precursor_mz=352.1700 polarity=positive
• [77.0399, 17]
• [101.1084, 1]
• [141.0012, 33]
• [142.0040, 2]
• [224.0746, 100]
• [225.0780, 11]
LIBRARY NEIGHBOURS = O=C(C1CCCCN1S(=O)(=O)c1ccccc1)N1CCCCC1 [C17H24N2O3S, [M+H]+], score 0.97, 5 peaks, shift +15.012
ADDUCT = [M+H]+
CANDIDATE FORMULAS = C13H24F2N5O2P (-2.4 ppm), C17H25N3O3S (+3.0 ppm), C11H26N7O2PS (+6.0 ppm), C12H25F4N3O2S (+6.7 ppm); 48 CHNOPSFCl formulas within 10 ppm
FORMULA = C17H25N3O3S
PRECURSOR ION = C17H26N3O3S+
RDBE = 7
SMILES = C1CN(C)CCN1C(=O)C1CCCCN1S(=O)(=O)c1ccccc1
NAME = 1-[1-(benzenesulfonyl)piperidine-2-carbonyl]-4-methylpiperazine
INSTRUMENT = Bruker timsTOF Pro 2
COLLISION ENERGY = 40 eV
CCS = 176.8
